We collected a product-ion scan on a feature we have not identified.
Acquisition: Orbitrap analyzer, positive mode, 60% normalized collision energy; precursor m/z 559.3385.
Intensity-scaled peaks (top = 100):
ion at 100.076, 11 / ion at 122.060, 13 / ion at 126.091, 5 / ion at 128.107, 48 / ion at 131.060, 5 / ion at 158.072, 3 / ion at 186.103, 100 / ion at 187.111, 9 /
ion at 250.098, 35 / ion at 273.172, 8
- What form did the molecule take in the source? [M+H]+
- Neutral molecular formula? C32H42N6O3
- Substructures: alcohol, tertiary amine, aniline nitrogen, benzene ring, pyridine, morpholine, imidazole
- Connectivity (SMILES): Cc1ccc(CCCO)c(NCc2ccc3nc(NCCCN4CCOCC4)n(Cc4nc(C)ccc4O)c3c2)c1
